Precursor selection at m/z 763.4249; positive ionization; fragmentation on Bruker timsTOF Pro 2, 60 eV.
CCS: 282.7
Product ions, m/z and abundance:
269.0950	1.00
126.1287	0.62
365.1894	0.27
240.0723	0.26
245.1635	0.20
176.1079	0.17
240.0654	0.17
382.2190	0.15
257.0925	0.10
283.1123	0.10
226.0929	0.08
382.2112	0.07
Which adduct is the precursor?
[2M+H]+
Neutral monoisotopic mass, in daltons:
381.2086
Candidate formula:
C19H31N3O3S
Resolved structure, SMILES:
CCN(CC)C(=O)c1ccc(S(=O)(=O)NC(CN)C2CCCCC2)cc1
